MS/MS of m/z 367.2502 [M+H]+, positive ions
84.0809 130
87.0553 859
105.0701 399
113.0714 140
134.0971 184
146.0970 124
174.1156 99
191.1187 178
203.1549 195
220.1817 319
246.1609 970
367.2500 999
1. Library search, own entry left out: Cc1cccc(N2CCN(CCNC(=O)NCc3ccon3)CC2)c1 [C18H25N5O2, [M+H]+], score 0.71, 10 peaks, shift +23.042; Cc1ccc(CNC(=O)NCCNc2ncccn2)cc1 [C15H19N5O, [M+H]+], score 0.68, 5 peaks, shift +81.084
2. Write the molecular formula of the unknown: C22H30N4O
3. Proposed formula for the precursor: C22H31N4O+
4. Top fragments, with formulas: 246.1609 C14H20N3O+, 105.0701 C8H9+, 87.0553 C3H7N2O+
5. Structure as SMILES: Cc1cccc(N2CCN(CCNC(=O)NC(C)c3ccccc3)CC2)c1
6. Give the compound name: 3-{2-[4-(3-methylphenyl)piperazin-1-yl]ethyl}-1-(1-phenylethyl)urea
7. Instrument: Bruker timsTOF Pro 2
8. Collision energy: 20/40/60 eV combined
9. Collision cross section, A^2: 198.9
